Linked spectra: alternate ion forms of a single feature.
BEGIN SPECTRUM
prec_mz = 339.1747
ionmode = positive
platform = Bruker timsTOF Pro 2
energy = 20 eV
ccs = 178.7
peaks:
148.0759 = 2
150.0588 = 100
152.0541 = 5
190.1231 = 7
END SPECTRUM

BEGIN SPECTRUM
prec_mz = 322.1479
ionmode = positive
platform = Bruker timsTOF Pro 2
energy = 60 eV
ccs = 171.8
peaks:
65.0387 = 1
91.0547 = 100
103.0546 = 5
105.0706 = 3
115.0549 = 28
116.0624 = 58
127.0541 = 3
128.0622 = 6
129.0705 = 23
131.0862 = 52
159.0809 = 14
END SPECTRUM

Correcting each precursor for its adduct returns 321.1409 from 339.1747 as [M+NH4]+, 321.1406 from 322.1479 as [M+H]+.
Formula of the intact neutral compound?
C17H23NO3S
Fragment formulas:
from the [M+NH4]+ precursor, 190.1231 C12H16NO+, 150.0588 C5H12NO2S+
Can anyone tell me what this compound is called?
N-cyclopropyl-N-(2-methanesulfonylethyl)-7-methyl-2,3-dihydro-1H-indene-4-carboxamide
Structure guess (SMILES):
Cc1ccc(C(=O)N(CCS(C)(=O)=O)C2CC2)c2c1CCC2
